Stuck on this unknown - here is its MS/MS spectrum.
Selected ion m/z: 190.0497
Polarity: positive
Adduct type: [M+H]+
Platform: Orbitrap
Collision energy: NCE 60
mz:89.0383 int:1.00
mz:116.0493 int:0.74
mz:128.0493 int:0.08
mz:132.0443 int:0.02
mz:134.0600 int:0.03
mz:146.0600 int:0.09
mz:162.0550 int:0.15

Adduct [M+H]+ -> M = 190.0497 - 1.0073 = 189.0424 Da
Formula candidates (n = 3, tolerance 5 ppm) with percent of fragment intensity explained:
C8H9F2NS +0.2 ppm, 47%
C10H7NO3 -0.9 ppm, 100%
C5H8ClN5O +3.6 ppm, 0%
C10H7NO3 explains m/z 162.0550 as C9H8NO2+, a fragment for which C8H9F2NS has no subformula.
Top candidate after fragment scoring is C10H7NO3 at -0.9 ppm with RDBE 8.
Fragment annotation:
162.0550 C9H8NO2+, loss of carbon monoxide (CO)
146.0600 C9H8NO+, loss of carbon dioxide (CO2)
128.0493 C9H6N+, loss of CH2O3
116.0493 C8H6N+, loss of C2H2O3
These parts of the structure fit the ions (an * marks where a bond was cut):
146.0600 *c1ncc2ccccc2c1O
128.0493 *c1ncc2ccccc2c1*
Compound: O=C(O)c1ncc2ccccc2c1O; Formula: C10H7NO3
